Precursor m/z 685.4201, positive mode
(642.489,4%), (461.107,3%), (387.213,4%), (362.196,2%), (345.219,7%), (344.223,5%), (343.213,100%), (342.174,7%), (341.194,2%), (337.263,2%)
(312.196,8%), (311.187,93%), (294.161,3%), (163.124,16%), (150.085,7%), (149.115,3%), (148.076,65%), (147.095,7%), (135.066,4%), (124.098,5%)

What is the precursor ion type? [2M+H]+. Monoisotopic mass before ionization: 342.2056. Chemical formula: C19H26N4O2. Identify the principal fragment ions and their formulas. 343.213 C19H27N4O2+, 311.187 C18H23N4O+, 148.076 C9H10NO+. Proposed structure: Cc1cc(CN2CCCN(C(=O)c3ccc(N(C)C)cc3)CC2)no1. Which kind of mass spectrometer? Bruker timsTOF Pro 2. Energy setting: 20/40/60 eV combined. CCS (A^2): 259.7.
